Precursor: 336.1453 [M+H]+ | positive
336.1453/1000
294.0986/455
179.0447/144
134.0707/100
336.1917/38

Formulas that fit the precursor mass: C18H17N5O2 (-0.6 ppm), C12H22ClF4N3O (-2.2 ppm), C13H20F3N5S (-3.4 ppm), C15H18FN5O3 (-4.0 ppm); 24 CHNOPSFCl formulas within 5 ppm. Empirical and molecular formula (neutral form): C18H17N5O2. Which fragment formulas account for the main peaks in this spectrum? 294.0986 C15H12N5O2+, 134.0707 C7H8N3+. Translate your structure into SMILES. CC(C)n1ncc2ccc(NC(=O)c3cc(-c4ccco4)[nH]n3)cc21. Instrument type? Orbitrap ID-X. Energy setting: 20% (normalized).
